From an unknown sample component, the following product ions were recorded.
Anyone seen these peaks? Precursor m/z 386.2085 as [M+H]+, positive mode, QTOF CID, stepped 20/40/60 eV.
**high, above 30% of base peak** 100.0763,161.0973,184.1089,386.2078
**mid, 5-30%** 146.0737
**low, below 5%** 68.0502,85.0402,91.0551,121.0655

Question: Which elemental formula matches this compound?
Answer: C21H27N3O4
Question: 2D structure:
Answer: c1cc(OC)cc2c1C(CC(=O)N1CC(OC)CC1c1nnc(C)o1)CCC2
